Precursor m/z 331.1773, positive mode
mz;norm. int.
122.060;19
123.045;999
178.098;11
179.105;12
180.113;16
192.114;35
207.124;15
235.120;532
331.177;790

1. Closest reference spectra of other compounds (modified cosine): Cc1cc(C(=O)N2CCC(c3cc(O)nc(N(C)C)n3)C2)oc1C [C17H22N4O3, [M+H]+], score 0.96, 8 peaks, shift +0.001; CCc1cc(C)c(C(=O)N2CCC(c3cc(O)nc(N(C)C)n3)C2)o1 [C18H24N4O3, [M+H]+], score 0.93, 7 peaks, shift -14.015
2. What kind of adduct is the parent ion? [M+H]+
3. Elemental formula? C17H22N4O3
4. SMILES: Cc1cc(C)c(C(=O)N2CCC(c3cc(O)nc(N(C)C)n3)C2)o1
5. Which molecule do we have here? 2-(dimethylamino)-6-[1-(3,5-dimethylfuran-2-carbonyl)pyrrolidin-3-yl]pyrimidin-4-ol
6. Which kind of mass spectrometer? Bruker timsTOF Pro 2
7. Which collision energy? 20/40/60 eV combined
8. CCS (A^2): 177.2
